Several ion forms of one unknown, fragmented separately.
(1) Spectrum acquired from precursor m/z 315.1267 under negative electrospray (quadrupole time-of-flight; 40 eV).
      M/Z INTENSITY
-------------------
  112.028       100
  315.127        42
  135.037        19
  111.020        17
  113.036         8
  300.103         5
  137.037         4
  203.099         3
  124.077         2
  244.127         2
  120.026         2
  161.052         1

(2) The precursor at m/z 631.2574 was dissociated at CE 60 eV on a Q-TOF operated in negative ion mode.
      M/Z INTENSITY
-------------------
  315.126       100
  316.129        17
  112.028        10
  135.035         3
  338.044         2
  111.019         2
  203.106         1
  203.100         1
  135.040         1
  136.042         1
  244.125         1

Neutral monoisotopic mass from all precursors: 316.1340 from 315.1267 as [M-H]-; 316.1323 from 631.2574 as [2M-H]-.
Formula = C16H17FN4O2
Fragments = from the [M-H]- precursor, 300.103 C15H13FN4O2-; 135.037 C7H4FN2-; 113.036 C4H5N2O2-; 112.028 C4H4N2O2-; 111.020 C4H3N2O2-
Smiles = CC1(C2CCN(c3cccc(F)c3C#N)CC2)NC(=O)NC1=O
